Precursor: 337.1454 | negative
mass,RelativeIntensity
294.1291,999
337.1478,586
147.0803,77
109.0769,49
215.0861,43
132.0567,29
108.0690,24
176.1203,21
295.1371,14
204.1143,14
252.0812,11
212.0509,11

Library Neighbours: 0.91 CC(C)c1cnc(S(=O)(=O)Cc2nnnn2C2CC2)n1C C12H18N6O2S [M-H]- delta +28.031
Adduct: [M-H]-
Candidate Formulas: C14H22N6O2S (+0.5 ppm), C14H19F5N4 (-0.9 ppm), C22H18N4 (-1.4 ppm), C12H27N4O3PS (-4.4 ppm); 53 CHNOPSFCl formulas within 10 ppm
Formula: C14H22N6O2S
Rdbe: 7
Smiles: CC(C)c1cnc(S(=O)(=O)Cc2nnnn2C2CC2)n1C(C)C
Instrument: Bruker timsTOF Pro 2
Collision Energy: 20/40/60 eV combined
Ccs: 178.8
